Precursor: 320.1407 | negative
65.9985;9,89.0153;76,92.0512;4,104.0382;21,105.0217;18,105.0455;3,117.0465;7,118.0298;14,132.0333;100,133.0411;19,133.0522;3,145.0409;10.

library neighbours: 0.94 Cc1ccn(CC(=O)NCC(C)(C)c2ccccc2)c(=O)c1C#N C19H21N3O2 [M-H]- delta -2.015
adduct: [M-H]-
formula: C19H19N3O2
fragments: 133.0411 C7H5N2O-, 132.0333 C7H4N2O-, 105.0217 C6H3NO-, 104.0382 C6H4N2-, 89.0153 C5HN2-
smiles: Cc1ccn(CC(=O)NCC2(c3ccccc3)CC2)c(=O)c1C#N
instrument: Bruker timsTOF Pro 2
collision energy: 60 eV
ccs: 172.9
